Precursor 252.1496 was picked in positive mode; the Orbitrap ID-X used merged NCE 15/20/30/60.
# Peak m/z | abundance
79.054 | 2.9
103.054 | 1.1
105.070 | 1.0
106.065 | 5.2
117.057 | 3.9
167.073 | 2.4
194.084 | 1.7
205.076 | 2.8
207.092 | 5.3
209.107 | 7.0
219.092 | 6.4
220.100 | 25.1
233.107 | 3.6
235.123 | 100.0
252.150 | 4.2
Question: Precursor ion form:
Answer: [M+H]+
Question: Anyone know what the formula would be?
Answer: C16H17N3
Question: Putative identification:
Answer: (R)-1-(7-METHYL-1-PHENYL-1H-BENZO[D]IMIDAZOL-2-YL)ETHANAMINE
Question: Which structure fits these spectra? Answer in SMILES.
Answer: Cc1cccc2nc(C(C)N)n(-c3ccccc3)c12
